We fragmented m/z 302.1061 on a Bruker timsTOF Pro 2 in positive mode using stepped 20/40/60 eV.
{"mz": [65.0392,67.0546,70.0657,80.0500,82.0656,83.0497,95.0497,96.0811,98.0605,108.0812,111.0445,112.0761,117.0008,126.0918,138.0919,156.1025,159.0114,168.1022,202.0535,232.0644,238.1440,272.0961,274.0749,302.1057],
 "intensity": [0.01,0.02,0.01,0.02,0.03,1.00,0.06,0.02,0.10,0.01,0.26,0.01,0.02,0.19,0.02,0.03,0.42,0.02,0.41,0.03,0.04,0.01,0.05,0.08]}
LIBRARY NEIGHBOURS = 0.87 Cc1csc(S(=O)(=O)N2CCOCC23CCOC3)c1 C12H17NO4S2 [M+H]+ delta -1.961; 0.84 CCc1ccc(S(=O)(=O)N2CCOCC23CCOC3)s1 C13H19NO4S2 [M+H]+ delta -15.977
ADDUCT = [M+H]+
FORMULA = C13H19NO5S
FRAGMENTS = 274.0749 C11H16NO5S+, 202.0535 C8H12NO3S+, 159.0114 C6H7O3S+, 126.0918 C7H12NO+, 111.0445 C6H7O2+, 98.0605 C5H8NO+, 95.0497 C6H7O+, 83.0497 C5H7O+
GROUPS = sulfonamide; morpholine; furan
SMILES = Cc1cc(S(=O)(=O)N2CCOCC23CCOC3)c(C)o1
